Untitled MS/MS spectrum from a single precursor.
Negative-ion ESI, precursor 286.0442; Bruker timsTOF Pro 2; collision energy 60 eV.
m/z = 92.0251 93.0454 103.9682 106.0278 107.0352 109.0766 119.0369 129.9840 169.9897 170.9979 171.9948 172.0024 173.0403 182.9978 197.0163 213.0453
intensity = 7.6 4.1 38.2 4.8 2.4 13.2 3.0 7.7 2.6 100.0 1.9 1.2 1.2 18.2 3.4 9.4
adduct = [M-H]-
formula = C9H13N5O2S2
smiles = n1nc(NS(=O)(=O)c2cnn(C(C)C)c2)sc1C
